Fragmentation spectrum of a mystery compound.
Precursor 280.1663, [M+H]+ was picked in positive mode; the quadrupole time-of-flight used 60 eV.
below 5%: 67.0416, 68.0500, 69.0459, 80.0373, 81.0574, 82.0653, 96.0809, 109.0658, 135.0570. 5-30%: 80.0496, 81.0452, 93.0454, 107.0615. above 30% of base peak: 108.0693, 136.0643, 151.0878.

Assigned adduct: [M+H]+. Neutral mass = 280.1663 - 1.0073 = 279.1590 Da.
The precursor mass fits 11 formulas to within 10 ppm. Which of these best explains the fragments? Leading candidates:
C14H21N3O3 +2.6 ppm, 100%
C12H23F2N3S +3.4 ppm, 36%
C12H18FN7 -6.3 ppm, 80%
C8H22N7O2P +6.3 ppm, 55%
C14H21N3O3 accounts for m/z 136.0643 as C7H8N2O+, something the runner-up C12H18FN7 cannot do.
Result: C14H21N3O3 explains the most MS/MS signal at +2.6 ppm, RDBE 6.
Interpreting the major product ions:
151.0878 C8H11N2O+, loss of C6H11NO2
136.0643 C7H8N2O+, loss of C7H14NO2
108.0693 C6H8N2+, loss of C8H14NO3
107.0615 C6H7N2+, loss of C8H15NO3
81.0452 C4H5N2+, loss of C10H17NO3
Which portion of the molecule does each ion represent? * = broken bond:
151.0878 *C(=O)c1cc(C(C)C)n(C)n1
81.0452 *c1cc(*)n(C)n1
Solution: 1-[1-methyl-5-(propan-2-yl)-1H-pyrazole-3-carbonyl]piperidine-4-carboxylic acid (C14H21N3O3), SMILES CC(C)c1cc(C(=O)N2CCC(C(=O)O)CC2)nn1C.
